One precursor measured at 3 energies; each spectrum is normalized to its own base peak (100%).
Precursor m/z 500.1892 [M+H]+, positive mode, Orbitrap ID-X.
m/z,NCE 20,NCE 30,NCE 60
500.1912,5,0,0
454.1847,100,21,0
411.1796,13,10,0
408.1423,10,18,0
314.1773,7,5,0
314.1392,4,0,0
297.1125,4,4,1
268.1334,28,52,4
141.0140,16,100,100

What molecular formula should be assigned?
C27H27F2NO6
Structure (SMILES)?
CCOCc1cc(OC)c(-c2ccc(CC(NC(=O)c3c(F)cccc3F)C(=O)O)cc2)c(OC)c1
Name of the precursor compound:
Firategrast
